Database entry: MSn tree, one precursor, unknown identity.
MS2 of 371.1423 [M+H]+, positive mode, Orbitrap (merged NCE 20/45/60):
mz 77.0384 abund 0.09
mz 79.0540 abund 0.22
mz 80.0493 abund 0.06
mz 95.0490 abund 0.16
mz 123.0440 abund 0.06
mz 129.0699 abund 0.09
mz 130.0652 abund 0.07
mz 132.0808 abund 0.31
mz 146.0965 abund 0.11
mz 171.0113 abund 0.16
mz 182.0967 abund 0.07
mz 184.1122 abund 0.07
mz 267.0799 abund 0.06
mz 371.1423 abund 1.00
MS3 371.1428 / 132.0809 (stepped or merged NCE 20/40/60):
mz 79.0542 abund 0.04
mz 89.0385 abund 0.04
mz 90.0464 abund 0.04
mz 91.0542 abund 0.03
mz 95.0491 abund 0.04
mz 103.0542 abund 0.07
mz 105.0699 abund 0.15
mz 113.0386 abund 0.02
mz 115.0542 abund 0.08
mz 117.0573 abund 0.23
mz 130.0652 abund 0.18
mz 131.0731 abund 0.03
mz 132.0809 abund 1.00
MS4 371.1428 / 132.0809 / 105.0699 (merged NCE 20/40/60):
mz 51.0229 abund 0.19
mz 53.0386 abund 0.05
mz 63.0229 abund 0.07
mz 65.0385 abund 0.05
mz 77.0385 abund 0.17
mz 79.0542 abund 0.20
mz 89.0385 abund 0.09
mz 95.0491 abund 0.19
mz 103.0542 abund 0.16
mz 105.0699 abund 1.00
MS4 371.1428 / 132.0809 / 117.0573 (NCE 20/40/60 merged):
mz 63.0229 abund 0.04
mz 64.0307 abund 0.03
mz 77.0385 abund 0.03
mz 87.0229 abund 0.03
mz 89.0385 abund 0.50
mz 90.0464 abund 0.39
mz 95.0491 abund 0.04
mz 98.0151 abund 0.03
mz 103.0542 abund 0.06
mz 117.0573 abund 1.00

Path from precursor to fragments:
C20H23N2O3S+, minus C11H13NO3S gives C9H10N+, minus CHN gives C8H9+
C20H23N2O3S+, minus C11H13NO3S gives C9H10N+, minus CH3 gives C8H7N+
1. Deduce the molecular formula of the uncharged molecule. C20H22N2O3S
2. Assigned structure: COc1ccccc1S(=O)(=O)NCC#CCN1CCc2ccccc2C1
